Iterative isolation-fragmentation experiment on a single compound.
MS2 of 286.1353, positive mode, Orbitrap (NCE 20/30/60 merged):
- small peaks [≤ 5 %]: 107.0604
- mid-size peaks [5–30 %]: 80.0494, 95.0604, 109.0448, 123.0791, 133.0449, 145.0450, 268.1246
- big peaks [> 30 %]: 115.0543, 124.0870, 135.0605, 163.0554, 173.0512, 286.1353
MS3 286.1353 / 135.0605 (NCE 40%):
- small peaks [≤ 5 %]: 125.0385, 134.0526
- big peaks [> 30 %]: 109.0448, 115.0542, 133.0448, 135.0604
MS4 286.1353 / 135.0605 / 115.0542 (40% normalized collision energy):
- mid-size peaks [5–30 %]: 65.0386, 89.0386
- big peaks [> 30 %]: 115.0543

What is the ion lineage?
C16H17FN3O+, minus C7H9N3O gives C9H8F+, minus FH gives C9H7+
{"adduct": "[M+H]+", "formula": "C16H16FN3O", "smiles": "N(Cc1cc(C)ncn1)C(=O)C1CC1c1ccc(F)cc1"}
